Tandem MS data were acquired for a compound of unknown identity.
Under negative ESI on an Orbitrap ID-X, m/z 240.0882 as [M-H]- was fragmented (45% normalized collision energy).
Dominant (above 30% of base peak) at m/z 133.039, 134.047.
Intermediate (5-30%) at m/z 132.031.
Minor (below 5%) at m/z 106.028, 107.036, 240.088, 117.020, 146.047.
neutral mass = 241.0964
diagnostic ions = 134.047 = deprotonated adenine
formula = C12H11N5O
class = Organoheterocyclic compounds > Imidazopyrimidines > Purines and purine derivatives
smiles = Oc1cccc(CNc2ncnc3nc[nH]c23)c1
